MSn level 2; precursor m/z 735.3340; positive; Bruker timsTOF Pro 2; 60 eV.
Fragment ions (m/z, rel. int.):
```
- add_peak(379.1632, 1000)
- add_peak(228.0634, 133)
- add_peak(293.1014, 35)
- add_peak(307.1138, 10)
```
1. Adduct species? [2M+Na]+
2. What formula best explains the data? C20H24N2O4
3. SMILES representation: c1(OCC(=O)N(C)C)ccccc1C(=O)NCCc1ccccc1OC
4. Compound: 2-[(dimethylcarbamoyl)methoxy]-N-[2-(2-methoxyphenyl)ethyl]benzamide
